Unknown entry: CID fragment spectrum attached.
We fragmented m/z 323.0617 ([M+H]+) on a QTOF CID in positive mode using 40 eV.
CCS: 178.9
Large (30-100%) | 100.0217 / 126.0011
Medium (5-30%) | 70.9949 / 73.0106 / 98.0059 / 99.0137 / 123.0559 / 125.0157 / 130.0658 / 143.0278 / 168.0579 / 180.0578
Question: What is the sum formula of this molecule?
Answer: C15H15ClN2O2S
Question: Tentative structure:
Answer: Cc1ncsc1C(=O)NC1CCOC1c1ccc(Cl)cc1
